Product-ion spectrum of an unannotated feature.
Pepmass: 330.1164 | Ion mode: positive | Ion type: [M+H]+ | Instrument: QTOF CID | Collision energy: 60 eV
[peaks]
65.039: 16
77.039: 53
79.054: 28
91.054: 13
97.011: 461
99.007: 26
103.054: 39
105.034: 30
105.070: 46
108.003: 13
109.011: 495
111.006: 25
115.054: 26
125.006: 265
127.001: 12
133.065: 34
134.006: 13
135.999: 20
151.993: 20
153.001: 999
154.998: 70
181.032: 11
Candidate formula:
C18H19NO3S
Deduced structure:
CCS(=O)c1ccccc1C(=O)NC1c2ccccc2CC1O
What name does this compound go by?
2-(ethanesulfinyl)-N-[(1R,2S)-2-hydroxy-2,3-dihydro-1H-inden-1-yl]benzamide
